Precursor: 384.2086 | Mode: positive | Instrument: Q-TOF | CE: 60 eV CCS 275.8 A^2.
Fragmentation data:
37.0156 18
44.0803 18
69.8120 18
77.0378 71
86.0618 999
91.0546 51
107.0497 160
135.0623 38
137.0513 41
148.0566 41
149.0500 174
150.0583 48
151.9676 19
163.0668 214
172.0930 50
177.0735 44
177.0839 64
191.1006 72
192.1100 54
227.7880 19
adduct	[M+H]+
precursor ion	C22H27FN3O2+
formula	C22H26FN3O2
rdbe	11
groups	amide, aniline nitrogen, benzene ring, aryl fluoride
smiles	C(=O)(COc1ccc(CN2CCN(C3CC3)c3ccc(F)cc32)cc1)NCC
